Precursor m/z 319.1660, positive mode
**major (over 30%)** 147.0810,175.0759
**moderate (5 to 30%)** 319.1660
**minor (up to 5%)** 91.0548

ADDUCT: [M+H]+
FORMULA: C17H22N2O4
FRAGMENTS: 175.0759 C11H11O2+, 147.0810 C10H11O+
SMILES: C1(C(=O)NC)CN(C(=O)C2(c3cccc(OC)c3)CC2)CCO1
INSTRUMENT: Bruker timsTOF Pro 2
COLLISION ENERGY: 20 eV
CCS: 171.3
